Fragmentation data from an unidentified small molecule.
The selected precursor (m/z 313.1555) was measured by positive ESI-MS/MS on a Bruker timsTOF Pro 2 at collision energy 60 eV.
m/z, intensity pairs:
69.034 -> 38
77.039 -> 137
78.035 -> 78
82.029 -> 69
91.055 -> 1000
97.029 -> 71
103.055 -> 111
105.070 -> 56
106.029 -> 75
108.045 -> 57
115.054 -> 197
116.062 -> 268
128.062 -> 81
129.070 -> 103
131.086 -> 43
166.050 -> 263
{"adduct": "[M+H]+", "precursor_ion": "C18H21N2O3+", "diagnostic_ions": "91.055 = benzyl/tropylium, 77.039 = phenyl", "formula": "C18H20N2O3", "rdbe": "10", "smiles": "c1(C(=O)OC)ccc(C(=O)NC2CCC2c2ccccc2)n1C"}
